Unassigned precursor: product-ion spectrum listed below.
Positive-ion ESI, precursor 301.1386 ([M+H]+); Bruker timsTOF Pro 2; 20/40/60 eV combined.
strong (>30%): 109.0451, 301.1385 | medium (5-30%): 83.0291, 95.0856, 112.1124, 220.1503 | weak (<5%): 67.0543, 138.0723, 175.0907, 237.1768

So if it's [M+H]+, the molecule itself is 301.1386 - 1.0073 = 300.1313 Da.
Candidates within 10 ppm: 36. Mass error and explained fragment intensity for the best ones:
C12H15F3N6 +1.0 ppm, 91%
C14H21FN2O2S +1.8 ppm, 98%
C14H18F2N2O3 +9.2 ppm, 95%
Formula C14H21FN2O2S matches the most product ion signal (+1.8 ppm, 5 rings plus double bonds).
Assigned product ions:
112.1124 C7H14N+, loss of C7H8FNO2S
109.0451 C7H6F+, loss of C7H16N2O2S; fluorobenzyl
95.0856 C7H11+, loss of C7H11FN2O2S
Substructures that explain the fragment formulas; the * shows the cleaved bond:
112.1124 *C1CCCCC1CN
109.0451 *Cc1cccc(F)c1
95.0856 *CC1CCCCC1*
Result: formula C14H21FN2O2S, SMILES NCC1CCCCC1NS(=O)(=O)Cc1cccc(F)c1
